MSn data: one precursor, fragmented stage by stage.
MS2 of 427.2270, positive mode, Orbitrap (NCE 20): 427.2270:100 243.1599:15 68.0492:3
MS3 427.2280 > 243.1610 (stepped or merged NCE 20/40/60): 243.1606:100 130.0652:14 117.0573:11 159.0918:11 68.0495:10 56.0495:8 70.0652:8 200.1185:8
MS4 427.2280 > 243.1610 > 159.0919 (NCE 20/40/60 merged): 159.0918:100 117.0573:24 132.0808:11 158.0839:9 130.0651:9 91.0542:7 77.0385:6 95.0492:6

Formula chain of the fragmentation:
C22H31N6OS+ -(C8H12N2OS)-> C14H19N4+ -(C4H8N2)-> C10H11N2+
PRECURSOR_TYPE: [M+H]+. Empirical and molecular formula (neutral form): C22H30N6OS. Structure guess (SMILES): Cc1cc(N2CCN(C3CNC(C(=O)N4CCSC4)C3)CC2)n(-c2ccccc2)n1. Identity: Teneligliptin.
